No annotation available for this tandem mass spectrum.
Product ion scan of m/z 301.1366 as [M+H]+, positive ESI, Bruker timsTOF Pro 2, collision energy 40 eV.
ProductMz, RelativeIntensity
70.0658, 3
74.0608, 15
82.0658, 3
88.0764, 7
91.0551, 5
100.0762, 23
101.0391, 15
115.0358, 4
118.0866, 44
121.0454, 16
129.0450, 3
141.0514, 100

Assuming [M+H]+, subtracting the adduct gives 301.1366 - 1.0073 = 300.1293 Da for the neutral.
Of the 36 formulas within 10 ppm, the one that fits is C14H18F2N2O3 (+2.6 ppm, RDBE 6).
Reading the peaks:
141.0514 C8H7F2+, loss of C6H12N2O3
121.0454 C8H6F+, loss of C6H13FN2O3
118.0866 C5H12NO2+, loss of C9H7F2NO
101.0391 C8H5+, loss of C6H14F2N2O3
100.0762 C5H10NO+, loss of C9H9F2NO2; methylene-morpholinium
88.0764 C4H10NO+, loss of C10H9F2NO2
74.0608 C3H8NO+, loss of C11H11F2NO2
Here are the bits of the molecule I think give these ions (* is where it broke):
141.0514 *C(C)c1ccc(F)c(F)c1
118.0866 *N1CCOC(CO)C1
100.0762 *CC1CN(*)CCO1
88.0764 *C1CN(*)CCO1
It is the C14H18F2N2O3 compound drawn as CC(NC(=O)N1CCOC(CO)C1)c1ccc(F)c(F)c1.
